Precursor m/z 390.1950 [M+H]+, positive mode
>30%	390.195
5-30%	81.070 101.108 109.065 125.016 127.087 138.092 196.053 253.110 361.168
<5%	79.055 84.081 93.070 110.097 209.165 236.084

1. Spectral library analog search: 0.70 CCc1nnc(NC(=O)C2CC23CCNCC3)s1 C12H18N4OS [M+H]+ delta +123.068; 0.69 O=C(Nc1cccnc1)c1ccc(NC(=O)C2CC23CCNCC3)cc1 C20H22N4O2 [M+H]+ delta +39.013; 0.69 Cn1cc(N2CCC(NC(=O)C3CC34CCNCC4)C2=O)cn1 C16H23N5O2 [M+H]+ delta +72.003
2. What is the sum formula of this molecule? C21H28ClN3O2
3. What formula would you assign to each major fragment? 253.110 C13H18ClN2O+; 109.065 C7H9O+; 101.108 C5H13N2+
4. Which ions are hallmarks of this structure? 125.016 = chlorobenzyl
5. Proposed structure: CC1CN(C(=O)C2CC23CCNCC3)CCN1C(=O)Cc1cccc(Cl)c1
6. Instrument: Bruker timsTOF Pro 2
7. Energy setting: stepped 20/40/60 eV
8. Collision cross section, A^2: 185.6
